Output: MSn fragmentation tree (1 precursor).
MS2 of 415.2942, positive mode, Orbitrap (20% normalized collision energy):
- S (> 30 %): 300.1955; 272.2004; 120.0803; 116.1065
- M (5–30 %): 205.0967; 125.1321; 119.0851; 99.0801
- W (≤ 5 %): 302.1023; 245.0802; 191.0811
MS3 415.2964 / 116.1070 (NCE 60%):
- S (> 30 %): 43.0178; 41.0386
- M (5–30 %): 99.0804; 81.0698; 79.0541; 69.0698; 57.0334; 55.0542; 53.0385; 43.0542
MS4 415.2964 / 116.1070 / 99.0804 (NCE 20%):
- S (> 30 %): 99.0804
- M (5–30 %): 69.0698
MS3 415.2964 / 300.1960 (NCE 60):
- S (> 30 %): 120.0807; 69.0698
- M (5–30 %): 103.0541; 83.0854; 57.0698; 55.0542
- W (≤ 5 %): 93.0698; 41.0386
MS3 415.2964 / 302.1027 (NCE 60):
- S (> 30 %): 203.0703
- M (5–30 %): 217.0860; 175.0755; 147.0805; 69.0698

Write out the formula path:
C25H39N2O3+, minus C19H25NO2 gives C6H14NO+, minus H3N gives C6H11O+
C25H39N2O3+, minus C6H13NO gives C19H26NO2+
1. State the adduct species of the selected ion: [M+H]+
2. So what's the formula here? C25H38N2O3
3. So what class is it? Carboxylic acids and derivatives
4. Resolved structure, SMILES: CC(C)C1CCC(C(=O)NC(Cc2ccccc2)C(=O)NCC2CCOCC2)CC1
